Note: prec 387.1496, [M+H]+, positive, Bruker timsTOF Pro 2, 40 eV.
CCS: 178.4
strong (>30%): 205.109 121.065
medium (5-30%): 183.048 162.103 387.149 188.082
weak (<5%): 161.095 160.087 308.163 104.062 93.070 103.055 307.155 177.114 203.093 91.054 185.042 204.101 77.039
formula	C19H22N4O3S
smiles	Cc1cc(C(=O)NC(C)c2ccc(S(C)(=O)=O)cc2)c2c(C)nn(C)c2n1
